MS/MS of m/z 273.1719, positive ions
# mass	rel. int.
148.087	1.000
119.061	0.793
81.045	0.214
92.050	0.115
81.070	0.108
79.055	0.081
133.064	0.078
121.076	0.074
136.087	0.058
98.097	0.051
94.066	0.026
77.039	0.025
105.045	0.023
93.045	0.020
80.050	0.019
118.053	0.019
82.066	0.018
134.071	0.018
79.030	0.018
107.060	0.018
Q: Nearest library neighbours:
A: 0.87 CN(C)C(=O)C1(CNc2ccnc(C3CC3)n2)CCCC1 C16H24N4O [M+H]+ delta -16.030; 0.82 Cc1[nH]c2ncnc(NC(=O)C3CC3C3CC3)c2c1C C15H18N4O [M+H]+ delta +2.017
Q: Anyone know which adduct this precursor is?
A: [M+H]+
Q: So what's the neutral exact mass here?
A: 272.1637
Q: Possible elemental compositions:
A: C7H22ClFN8 (+2.3 ppm), C15H20N4O (+3.4 ppm), C9H22F2N4O3 (-5.0 ppm); 11 CHNOPSFCl formulas within 10 ppm
Q: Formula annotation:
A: C15H20N4O
Q: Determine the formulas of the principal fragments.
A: 148.087 C8H10N3+, 119.061 C7H7N2+, 81.045 C4H5N2+
Q: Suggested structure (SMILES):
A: O=C1CN(c2ccnc(C3CC3)n2)C2CCCCC2N1
Q: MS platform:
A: Bruker timsTOF Pro 2
Q: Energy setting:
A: 60 eV
Q: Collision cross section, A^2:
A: 166.8
